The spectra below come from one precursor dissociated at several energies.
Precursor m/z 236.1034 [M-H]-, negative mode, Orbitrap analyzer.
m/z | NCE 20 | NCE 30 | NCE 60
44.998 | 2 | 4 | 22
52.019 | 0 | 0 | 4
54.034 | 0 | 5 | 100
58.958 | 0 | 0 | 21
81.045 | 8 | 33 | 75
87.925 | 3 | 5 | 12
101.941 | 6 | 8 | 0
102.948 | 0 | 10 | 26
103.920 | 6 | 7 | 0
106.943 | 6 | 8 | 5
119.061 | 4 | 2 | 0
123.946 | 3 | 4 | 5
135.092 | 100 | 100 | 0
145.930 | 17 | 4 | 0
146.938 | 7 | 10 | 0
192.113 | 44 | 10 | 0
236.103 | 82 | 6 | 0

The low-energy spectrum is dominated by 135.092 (C8H11N2-), the high-energy spectrum by 54.034 (C3H4N-).
{"fragments": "192.113 C10H14N3O-, 135.092 C8H11N2-, 81.045 C4H5N2-, 54.034 C3H4N-, 44.998 CHO2-", "formula": "C11H15N3O3", "smiles": "CN1C(=O)CCC(C(=O)O)C1c1ccnn1C"}
